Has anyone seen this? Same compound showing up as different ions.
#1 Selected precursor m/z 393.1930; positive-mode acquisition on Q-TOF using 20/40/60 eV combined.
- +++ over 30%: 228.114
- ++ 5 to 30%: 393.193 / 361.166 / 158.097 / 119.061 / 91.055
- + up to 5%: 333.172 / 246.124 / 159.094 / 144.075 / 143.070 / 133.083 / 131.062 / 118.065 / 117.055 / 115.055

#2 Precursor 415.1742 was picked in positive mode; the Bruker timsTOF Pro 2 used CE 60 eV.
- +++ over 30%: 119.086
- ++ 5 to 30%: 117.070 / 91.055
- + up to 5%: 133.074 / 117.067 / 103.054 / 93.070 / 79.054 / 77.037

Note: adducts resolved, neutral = 392.1857 from 393.1930 as [M+H]+, 392.1850 from 415.1742 as [M+Na]+.
1. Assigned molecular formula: C22H24N4O3
2. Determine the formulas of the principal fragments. from the [M+Na]+ precursor, 119.086 C9H11+; 117.070 C9H9+; 103.054 C8H7+; 91.055 C7H7+
3. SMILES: COC(=O)Cc1ccccc1NC(=O)c1nc(C)n(-c2ccccc2C(C)C)n1
4. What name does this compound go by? methyl 2-(2-{5-methyl-1-[2-(propan-2-yl)phenyl]-1H-1,2,4-triazole-3-amido}phenyl)acetate
